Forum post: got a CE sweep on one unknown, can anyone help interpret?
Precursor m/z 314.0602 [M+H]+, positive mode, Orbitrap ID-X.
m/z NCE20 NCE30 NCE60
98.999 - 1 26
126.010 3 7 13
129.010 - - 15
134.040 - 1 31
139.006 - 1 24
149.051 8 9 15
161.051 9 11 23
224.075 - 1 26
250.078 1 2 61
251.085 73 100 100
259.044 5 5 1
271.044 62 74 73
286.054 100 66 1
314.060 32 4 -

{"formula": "C15H9ClFN5", "smiles": "Fc1ccc2[nH]cc(-c3nnnn3-c3ccc(Cl)cc3)c2c1", "name": "3-[1-(4-chlorophenyl)-1H-tetraazol-5-yl]-5-fluoro-1H-indole"}
